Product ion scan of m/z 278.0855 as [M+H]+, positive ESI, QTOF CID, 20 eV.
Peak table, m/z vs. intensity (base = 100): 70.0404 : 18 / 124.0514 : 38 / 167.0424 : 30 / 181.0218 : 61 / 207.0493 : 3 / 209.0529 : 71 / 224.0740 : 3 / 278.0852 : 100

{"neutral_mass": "277.0775", "precursor_ion": "C12H10F2N5O+", "fragments": "209.0529 C10H7F2N2O+, 181.0218 C8H3F2N2O+, 167.0424 C8H5F2N2+, 70.0404 C2H4N3+", "formula": "C12H9F2N5O", "rdbe": "10", "groups": "benzene ring, aryl fluoride", "smiles": "Fc1ccc(-c2noc(CCn3cncn3)n2)cc1F", "name": "3-(3,4-difluorophenyl)-5-[2-(1H-1,2,4-triazol-1-yl)ethyl]-1,2,4-oxadiazole"}
